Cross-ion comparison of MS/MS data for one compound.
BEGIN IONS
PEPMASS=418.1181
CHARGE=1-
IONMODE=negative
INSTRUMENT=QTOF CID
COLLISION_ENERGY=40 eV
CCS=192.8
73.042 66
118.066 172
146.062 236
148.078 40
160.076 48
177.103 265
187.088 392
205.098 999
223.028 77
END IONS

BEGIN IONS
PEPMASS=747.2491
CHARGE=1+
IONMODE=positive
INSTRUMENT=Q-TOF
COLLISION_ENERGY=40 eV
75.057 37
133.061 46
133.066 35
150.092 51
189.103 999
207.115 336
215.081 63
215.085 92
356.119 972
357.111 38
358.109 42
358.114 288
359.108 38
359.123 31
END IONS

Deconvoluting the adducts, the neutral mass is 373.1199 from 418.1181 as [M+HCOO]-; 373.1209 from 747.2491 as [2M+H]+.
What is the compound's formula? C19H20ClN3O3. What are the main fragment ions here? from the [M+HCOO]- precursor, 205.098 C11H13N2O2-; 187.088 C11H11N2O-; 177.103 C10H13N2O-; 146.062 C9H8NO-; 118.066 C8H8N-. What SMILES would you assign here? O=C(CNC(=O)NCc1ccc(Cl)cc1)NC1c2ccccc2CC1O.
